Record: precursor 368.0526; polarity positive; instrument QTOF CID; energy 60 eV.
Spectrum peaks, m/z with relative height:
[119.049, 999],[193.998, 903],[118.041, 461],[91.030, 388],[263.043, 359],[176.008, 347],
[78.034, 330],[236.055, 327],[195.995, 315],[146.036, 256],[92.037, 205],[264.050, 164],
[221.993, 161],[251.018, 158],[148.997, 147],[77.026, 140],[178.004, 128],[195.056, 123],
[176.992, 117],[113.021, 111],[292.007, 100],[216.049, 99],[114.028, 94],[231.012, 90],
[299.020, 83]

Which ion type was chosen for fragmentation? [M+H]+
Elemental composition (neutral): C15H9ClF3N5O
Canonical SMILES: O=C(Nc1ccc(Cl)c(C(F)(F)F)c1)c1ccnc(-n2cncn2)c1
